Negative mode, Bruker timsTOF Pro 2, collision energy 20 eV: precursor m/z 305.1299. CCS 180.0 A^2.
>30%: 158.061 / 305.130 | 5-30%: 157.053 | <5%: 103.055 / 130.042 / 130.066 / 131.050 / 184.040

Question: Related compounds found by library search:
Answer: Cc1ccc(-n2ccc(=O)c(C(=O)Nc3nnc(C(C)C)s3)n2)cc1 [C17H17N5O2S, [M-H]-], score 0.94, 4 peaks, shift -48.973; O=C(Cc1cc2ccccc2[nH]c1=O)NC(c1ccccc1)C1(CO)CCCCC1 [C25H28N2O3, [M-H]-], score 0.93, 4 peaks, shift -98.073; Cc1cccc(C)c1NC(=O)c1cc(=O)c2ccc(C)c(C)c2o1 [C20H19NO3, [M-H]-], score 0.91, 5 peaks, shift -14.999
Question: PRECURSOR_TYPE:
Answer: [M-H]-
Question: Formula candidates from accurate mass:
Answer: C12H23F4O2P (0.0 ppm), C19H18N2O2 (+1.1 ppm), C14H21F3N2S (-1.9 ppm), C7H21F2N6O3P (-3.0 ppm), C12H15FN8O (+6.2 ppm); 33 CHNOPSFCl formulas within 10 ppm
Question: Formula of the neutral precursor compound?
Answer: C19H18N2O2
Question: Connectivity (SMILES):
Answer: CCc1ccccc1NC(=O)Cc1cc(-c2ccccc2)on1
